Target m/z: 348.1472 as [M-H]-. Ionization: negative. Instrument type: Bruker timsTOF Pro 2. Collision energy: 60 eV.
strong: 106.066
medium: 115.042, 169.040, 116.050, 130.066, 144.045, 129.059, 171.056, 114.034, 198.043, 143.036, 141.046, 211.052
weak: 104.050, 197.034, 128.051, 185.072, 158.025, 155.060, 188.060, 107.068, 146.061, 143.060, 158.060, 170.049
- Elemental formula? C19H19N5O2
- Give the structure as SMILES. Cc1ccc(NC(=O)CN(C)C(=O)c2cccc(-n3ccnn3)c2)cc1
